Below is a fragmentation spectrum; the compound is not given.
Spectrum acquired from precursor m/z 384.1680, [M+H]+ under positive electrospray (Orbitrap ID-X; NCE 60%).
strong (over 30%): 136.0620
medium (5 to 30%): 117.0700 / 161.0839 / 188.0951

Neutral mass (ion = [M+H]+): 384.1680 - 1.0073 = 383.1607 Da.
Taking C19H21N5O4 from the 40 candidates at 5 ppm (+3.6 ppm error, RDBE 12).
Identify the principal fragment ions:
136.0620 C5H6N5+, loss of C14H16O4; protonated adenine
117.0700 C9H9+, loss of C10H13N5O4
Fragment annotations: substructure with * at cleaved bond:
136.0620 *Nc1ncnc2c1ncn2*
117.0700 *C1CCc2ccccc21
It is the C19H21N5O4 compound drawn as C1(O)C(O)C(CO)OC1n1cnc2c(NC3CCc4ccccc43)ncnc21.
Chemical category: Purine nucleosides
